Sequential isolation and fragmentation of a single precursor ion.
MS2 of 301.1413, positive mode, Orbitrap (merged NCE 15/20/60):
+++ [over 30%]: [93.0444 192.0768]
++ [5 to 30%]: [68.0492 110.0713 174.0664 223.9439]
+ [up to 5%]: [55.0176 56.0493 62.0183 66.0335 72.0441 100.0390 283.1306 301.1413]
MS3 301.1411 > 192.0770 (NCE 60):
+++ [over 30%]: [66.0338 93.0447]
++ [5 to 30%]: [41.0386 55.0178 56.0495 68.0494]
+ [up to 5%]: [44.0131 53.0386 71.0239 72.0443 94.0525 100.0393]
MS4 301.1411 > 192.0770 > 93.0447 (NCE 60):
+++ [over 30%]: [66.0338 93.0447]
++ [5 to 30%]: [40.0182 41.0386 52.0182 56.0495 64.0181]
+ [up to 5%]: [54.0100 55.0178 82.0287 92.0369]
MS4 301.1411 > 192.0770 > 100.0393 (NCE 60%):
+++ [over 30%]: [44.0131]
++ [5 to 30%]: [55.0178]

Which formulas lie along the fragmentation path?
C14H17N6O2+ -(C5H7N3)-> C9H10N3O2+ -(C4H5NO2)-> C5H5N2+
C14H17N6O2+ -(C5H7N3)-> C9H10N3O2+ -(C5H4N2)-> C4H6NO2+
ADDUCT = [M+H]+
FORMULA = C14H16N6O2
SMILES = O=C(CCC(=O)NN=Cc1ccc[nH]1)NN=Cc1ccc[nH]1
NAME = N'1,N'4-bis(1H-pyrrol-2-ylmethylene)succinohydrazide
